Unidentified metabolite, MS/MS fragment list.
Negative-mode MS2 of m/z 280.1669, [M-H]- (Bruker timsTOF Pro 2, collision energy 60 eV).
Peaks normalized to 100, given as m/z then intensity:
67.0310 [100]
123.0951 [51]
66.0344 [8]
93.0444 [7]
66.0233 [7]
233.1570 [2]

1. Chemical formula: C14H23N3O3
2. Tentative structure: CCCC(C)(NC(=O)c1cnn(C(C)(C)C)c1)C(=O)O
3. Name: 2-[(1-tert-butyl-1H-pyrazol-4-yl)formamido]-2-methylpentanoic acid
